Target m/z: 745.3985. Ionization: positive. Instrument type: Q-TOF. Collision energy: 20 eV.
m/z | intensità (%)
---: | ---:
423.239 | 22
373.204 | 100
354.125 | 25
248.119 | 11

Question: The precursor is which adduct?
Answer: [2M+H]+
Question: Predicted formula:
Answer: C20H25FN4O2
Question: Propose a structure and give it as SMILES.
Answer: N#Cc1cc(C(=O)N2CCC(NC(=O)NC3CCCCC3)CC2)ccc1F
